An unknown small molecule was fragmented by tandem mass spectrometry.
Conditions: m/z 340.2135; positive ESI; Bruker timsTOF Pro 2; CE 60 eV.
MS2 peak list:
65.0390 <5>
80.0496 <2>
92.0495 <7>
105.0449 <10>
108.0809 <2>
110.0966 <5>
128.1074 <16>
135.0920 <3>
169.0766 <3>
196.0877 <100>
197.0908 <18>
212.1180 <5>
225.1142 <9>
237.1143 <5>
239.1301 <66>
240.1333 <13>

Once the [M+H]+ adduct is accounted for, M = 340.2135 - 1.0073 = 339.2062 Da.
With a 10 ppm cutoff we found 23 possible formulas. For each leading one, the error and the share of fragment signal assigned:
C19H25N5O +0.9 ppm, 87%
C16H34FNOS2 -1.1 ppm, 42%
C15H30FNO6 +1.5 ppm, 36%
C11H29N7O3S +2.8 ppm, 76%
On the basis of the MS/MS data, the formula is C19H25N5O (+0.9 ppm; 10 rings and double bonds).
Annotated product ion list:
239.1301 C14H15N4+, loss of C5H11NO
237.1143 C14H13N4+, loss of C5H13NO
225.1142 C13H13N4+, loss of C6H13NO
212.1180 C13H14N3+, loss of C6H12N2O
196.0877 C12H10N3+, loss of C7H16N2O
128.1074 C7H14NO+, loss of C12H12N4
110.0966 C7H12N+, loss of C12H14N4O
65.0390 C5H5+, loss of C14H21N5O
The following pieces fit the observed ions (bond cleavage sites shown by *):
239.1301 *CCNc1nc(-c2cccnc2)nc2c1CCC2
237.1143 *CCNc1nc(-c2cccnc2)nc2c1CCC2
225.1142 *CNc1nc(-c2cccnc2)nc2c1CCC2
196.0877 *c1nc(-c2cccnc2)nc2c1CCC2
Hit: 1-(2-{[2-(pyridin-3-yl)-5H,6H,7H-cyclopenta[d]pyrimidin-4-yl]amino}ethyl)piperidin-4-ol, C19H25N5O, OC1CCN(CCNc2nc(-c3cccnc3)nc3c2CCC3)CC1
